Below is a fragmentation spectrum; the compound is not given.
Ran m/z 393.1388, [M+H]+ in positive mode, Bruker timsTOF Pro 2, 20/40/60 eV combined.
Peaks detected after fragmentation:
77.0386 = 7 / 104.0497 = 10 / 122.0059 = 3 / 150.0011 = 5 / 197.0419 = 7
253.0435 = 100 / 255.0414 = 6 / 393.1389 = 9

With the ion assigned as [M+H]+, the free molecule has mass 393.1388 - 1.0073 = 392.1315.
Accurate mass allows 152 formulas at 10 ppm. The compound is C21H20N4O2S (+2.1 ppm, 14 rings plus double bonds).
Sub-formulas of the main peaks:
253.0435 C14H9N2OS+, loss of C7H12N2O
104.0497 C7H6N+, loss of C14H15N3O2S
77.0386 C6H5+, loss of C15H16N4O2S; phenyl
Structure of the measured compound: (4aR,7aS)-1-[1-phenyl-3-(thiophen-2-yl)-1H-pyrazole-4-carbonyl]-octahydro-1H-pyrrolo[3,4-b]pyridin-5-one, C21H20N4O2S, O=C1NCC2C1CCCN2C(=O)c1cn(-c2ccccc2)nc1-c1cccs1.
